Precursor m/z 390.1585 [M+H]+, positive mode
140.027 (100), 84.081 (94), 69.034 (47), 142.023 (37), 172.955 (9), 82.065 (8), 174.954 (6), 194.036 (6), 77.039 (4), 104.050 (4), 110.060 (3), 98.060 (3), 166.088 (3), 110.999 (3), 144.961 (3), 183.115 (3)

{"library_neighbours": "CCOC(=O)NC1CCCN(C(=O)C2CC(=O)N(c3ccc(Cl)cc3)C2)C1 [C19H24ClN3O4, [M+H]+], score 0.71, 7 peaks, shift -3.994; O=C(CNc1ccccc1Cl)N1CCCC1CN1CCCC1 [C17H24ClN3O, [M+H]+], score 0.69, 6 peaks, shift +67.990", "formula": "C20H24ClN3O3", "fragments": "140.027 C7H7ClN+; 84.081 C5H10N+; 82.065 C5H8N+; 77.039 C6H5+; 69.034 C4H5O+", "diagnostic_ions": "84.081 = tetrahydropyridinium (piperidine type); 77.039 = phenyl", "smiles": "O=C(NC1CCN(C(=O)C2CC2)CC1)C1CC(=O)N(c2cccc(Cl)c2)C1", "instrument": "Bruker timsTOF Pro 2", "collision_energy": "60 eV", "ccs": "183.4"}
